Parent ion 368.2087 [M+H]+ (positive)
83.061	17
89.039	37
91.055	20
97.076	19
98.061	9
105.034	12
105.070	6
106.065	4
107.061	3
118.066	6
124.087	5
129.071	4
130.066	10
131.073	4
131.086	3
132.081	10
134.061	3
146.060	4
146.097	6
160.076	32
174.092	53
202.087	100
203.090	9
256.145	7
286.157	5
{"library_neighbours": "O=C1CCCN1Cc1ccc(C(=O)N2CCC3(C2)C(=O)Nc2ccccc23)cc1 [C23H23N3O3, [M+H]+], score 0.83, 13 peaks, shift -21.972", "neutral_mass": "367.2008", "formula": "C20H25N5O2", "smiles": "C1CNCC(c2nccn2C)N1C(=O)c1ccc(CN2CCCC2=O)cc1", "instrument": "Bruker timsTOF Pro 2", "collision_energy": "60 eV", "ccs": "195.7"}
